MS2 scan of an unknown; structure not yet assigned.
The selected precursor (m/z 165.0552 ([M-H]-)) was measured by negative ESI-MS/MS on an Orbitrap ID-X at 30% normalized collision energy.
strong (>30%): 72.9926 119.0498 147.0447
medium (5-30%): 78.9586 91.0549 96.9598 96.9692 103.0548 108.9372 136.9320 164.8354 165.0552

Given [M-H]-, one obtains M = 165.0552 + 1.0073 = 166.0625 Da.
At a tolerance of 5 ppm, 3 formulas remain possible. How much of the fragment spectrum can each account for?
C7H12F2S -1.8 ppm, 20%
C4H11ClN4O +2.0 ppm, 0%
C9H10O3 -3.1 ppm, 76%
C7H12F2S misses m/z 147.0447; C9H10O3 gets it as C9H7O2-.
With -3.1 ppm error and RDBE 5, C9H10O3 fits the fragments better than the alternatives.
Working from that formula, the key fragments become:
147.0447 C9H7O2-, loss of water (H2O)
119.0498 C8H7O-, loss of formic acid (or H2O + CO) (CH2O2)
103.0548 C8H7-, loss of CH2O3
91.0549 C7H7-, loss of C2H2O3
72.9926 C2HO3-, loss of toluene (C7H8)
Which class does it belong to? Phenylpropanoic acids
Annotated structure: DL-3-Phenyllactic acid (C9H10O3), O=C(O)C(O)Cc1ccccc1
